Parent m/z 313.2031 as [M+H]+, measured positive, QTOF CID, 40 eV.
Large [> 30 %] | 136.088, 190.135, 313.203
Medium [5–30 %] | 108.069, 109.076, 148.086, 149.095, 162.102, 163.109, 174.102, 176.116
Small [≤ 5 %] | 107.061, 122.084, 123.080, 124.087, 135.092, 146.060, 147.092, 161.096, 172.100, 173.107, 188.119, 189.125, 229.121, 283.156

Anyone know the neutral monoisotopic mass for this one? 312.1950
What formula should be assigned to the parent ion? C18H25N4O+
Q: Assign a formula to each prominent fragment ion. 190.135 C11H16N3+; 162.102 C9H12N3+; 149.095 C10H13O+; 136.088 C7H10N3+; 109.076 C6H9N2+
What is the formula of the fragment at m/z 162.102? C9H12N3+
Neutral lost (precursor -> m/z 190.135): C7H9NO
Formula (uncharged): C18H24N4O
What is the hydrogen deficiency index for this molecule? 9
Identify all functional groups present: methoxy; aniline nitrogen; benzene ring; piperidine; pyrimidine
Please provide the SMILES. COc1cccc(NC2CCN(c3cc(C)nc(C)n3)CC2)c1
Name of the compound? 1-(2,6-dimethylpyrimidin-4-yl)-N-(3-methoxyphenyl)piperidin-4-amine
